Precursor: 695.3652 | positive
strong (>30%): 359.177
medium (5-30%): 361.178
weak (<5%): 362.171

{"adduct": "[2M+Na]+", "neutral_mass": "336.1871", "formula": "C18H28N2O2S", "instrument": "Bruker timsTOF Pro 2", "collision_energy": "40 eV", "ccs": "257.9"}
